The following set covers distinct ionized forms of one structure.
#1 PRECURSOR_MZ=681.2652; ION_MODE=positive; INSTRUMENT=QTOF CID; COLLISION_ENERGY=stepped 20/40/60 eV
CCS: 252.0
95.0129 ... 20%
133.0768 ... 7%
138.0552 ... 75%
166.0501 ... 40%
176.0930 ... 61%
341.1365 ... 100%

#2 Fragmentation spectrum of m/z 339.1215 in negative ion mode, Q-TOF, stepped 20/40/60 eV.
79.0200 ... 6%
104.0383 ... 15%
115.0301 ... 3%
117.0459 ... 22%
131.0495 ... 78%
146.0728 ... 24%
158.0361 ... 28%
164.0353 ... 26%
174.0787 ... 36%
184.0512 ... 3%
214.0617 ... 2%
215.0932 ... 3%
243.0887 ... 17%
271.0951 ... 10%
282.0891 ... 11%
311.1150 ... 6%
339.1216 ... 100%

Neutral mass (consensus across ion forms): 340.1290 from 681.2652 as [2M+H]+; 340.1288 from 339.1215 as [M-H]-
formula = C16H16N6O3
fragments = from the [2M+H]+ precursor, 341.1365 C16H17N6O3+, 176.0930 C8H10N5+, 166.0501 C8H8NO3+, 138.0552 C7H8NO2+, 95.0129 C5H3O2+
smiles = CC(NC(=O)c1ccco1)C(=O)Nc1cccc(-c2nnnn2C)c1
name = 2-[(furan-2-yl)formamido]-N-[3-(1-methyl-1H-1,2,3,4-tetrazol-5-yl)phenyl]propanamide
